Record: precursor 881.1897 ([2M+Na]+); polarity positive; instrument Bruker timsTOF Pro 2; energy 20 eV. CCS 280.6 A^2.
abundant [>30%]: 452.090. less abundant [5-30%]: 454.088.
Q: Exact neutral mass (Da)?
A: 429.0995
Q: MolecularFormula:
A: C20H19N3O6S
